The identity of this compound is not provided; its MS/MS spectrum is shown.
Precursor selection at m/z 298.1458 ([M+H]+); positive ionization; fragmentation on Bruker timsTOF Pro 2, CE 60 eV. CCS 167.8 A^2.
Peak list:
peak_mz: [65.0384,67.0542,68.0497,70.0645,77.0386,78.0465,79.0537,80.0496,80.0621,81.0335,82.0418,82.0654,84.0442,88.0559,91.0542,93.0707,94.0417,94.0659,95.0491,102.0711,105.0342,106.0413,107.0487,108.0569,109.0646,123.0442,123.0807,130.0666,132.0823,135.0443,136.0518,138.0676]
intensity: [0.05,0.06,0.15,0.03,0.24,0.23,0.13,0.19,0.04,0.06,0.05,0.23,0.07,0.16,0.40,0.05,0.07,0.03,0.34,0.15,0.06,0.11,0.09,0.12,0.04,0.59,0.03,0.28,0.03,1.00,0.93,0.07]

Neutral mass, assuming [M+H]+: 298.1458 - 1.0073 = 297.1385 Da.
Mass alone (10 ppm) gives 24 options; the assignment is C15H20FNO4, error +3.0 ppm, RDBE 6.
My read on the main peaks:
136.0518 C8H8O2+, loss of C7H13FNO2
135.0443 C8H7O2+, loss of C7H14FNO2
130.0666 C6H9FNO+, loss of C9H12O3
123.0442 C7H7O2+, loss of C8H14FNO2
95.0491 C6H7O+, loss of C9H14FNO3
91.0542 C7H7+, loss of C8H14FNO4
77.0386 C6H5+, loss of C9H16FNO4; phenyl
Likely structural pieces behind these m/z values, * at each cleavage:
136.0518 *Oc1ccc(C)cc1OC
135.0443 *Oc1ccc(C)cc1OC
91.0542 *c1ccc(C)cc1*
What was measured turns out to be COc1cc(C)ccc1OCC(=O)N1CC(F)CC1CO, i.e. C15H20FNO4.
